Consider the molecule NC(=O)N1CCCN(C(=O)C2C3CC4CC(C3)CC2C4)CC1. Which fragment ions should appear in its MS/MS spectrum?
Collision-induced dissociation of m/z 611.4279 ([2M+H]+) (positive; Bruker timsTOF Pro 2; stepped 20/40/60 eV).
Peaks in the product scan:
- 306.2183=100.0 C17H28N3O2+
- 144.1137=20.4 C6H14N3O+
- 135.1169=16.0 C10H15+
- 101.1077=20.5 C5H13N2+
Ion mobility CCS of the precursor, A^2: 242.3
